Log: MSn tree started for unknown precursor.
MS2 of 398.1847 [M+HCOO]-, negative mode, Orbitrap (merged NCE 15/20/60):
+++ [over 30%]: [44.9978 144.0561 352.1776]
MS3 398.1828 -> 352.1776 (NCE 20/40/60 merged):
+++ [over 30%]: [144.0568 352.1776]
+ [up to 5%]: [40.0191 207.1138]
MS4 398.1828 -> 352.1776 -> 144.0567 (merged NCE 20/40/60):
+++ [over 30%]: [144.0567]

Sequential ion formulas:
C20H24N5O4- -(CH2O2)-> C19H22N5O2- -(C11H16N2O2)-> C8H6N3-
formula	C19H23N5O2
smiles	C1(N2CCC(NC(=O)c3ccnc(-c4ncc[nH]4)c3)C2=O)CCCCC1
